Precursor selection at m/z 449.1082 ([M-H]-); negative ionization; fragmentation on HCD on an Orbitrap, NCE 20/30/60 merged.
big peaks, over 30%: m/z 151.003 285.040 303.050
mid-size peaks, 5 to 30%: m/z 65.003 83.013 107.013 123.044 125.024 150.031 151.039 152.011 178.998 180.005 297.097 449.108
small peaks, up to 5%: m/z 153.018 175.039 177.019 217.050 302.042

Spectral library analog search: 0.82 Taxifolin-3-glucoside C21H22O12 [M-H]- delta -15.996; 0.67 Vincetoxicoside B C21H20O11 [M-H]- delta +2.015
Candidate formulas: C13H23F5O11 (-1.3 ppm), C21H22O11 (-1.6 ppm), C13H20FN8O7P (-4.9 ppm); 168 CHNOPSFCl formulas within 5 ppm
Composition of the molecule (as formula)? C21H22O11
Looking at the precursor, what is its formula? C21H21O11-
So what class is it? Flavonoid glycosides
Anyone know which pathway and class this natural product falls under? Shikimates and Phenylpropanoids > Flavonoids > Dihydroflavonols
Deduced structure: c12c(O)cc(O)cc1OC(c1ccc(O)c(O)c1)C(OC1OC(C)C(O)C(O)C1O)C2=O
